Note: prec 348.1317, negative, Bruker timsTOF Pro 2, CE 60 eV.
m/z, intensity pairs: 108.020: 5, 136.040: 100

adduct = [M+HCOO]-
formula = C14H17N5O3
groups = nitro; urea; benzene ring; pyrazole
smiles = CCn1cc(NC(=O)NCCc2ccc([N+](=O)[O-])cc2)cn1
name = 3-(1-ethyl-1H-pyrazol-4-yl)-1-[2-(4-nitrophenyl)ethyl]urea
